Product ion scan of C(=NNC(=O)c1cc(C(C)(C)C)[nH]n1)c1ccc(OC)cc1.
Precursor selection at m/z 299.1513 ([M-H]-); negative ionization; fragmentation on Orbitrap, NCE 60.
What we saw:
Tall, over 30% at m/z 41.9980 [CNO-], 118.0292 [C7H4NO-], 123.0921 [C7H11N2-].
Medium, 5 to 30% at m/z 65.0139 [C3HN2-], 166.0977 [C8H12N3O-].
Short, up to 5% at m/z 148.0872 [C8H10N3-].
